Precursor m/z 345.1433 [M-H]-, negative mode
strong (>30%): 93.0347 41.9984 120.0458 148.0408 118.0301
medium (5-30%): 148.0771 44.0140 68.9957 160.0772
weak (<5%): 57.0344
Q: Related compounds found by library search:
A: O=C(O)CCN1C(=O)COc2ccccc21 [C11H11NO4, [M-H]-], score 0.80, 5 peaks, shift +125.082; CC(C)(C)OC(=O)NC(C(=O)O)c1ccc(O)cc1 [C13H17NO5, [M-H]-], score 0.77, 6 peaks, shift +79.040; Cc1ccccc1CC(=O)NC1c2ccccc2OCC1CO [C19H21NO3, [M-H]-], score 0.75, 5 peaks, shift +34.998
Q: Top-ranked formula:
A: C16H21F3N2O3
Q: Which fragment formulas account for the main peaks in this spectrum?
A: 148.0771 C9H10NO-; 148.0408 C8H6NO2-; 120.0458 C7H6NO-; 118.0301 C7H4NO-; 93.0347 C6H5O-; 68.9957 CF3-; 44.0140 CH2NO-; 41.9984 CNO-
Q: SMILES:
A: CC(C)C(NC(=O)NC1c2ccccc2OCC1CO)C(F)(F)F
Q: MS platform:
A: Orbitrap ID-X
Q: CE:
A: NCE 60%
